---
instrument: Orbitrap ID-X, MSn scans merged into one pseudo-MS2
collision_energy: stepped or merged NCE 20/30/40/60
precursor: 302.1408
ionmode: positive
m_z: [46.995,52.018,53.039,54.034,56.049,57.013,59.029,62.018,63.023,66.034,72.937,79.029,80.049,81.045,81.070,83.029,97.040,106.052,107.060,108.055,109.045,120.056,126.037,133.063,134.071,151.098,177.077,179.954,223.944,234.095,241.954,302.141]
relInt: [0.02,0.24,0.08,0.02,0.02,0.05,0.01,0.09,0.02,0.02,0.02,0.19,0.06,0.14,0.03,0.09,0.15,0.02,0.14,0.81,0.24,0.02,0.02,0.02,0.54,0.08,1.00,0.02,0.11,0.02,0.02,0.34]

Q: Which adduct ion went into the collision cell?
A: [M+H]+
Q: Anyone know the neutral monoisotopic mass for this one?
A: 301.1339
Q: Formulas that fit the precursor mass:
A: C15H16FN5O (-1.2 ppm), C14H20FNO5 (+3.2 ppm), C10H25ClN3O3P (+4.4 ppm); 16 CHNOPSFCl formulas within 5 ppm
Q: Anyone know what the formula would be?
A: C15H16FN5O
Q: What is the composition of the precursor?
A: C15H17FN5O+
Q: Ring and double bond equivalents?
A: 10
Q: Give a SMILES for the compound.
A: O=C(NCc1ccc(F)cc1)NC1CN(c2cnccn2)C1
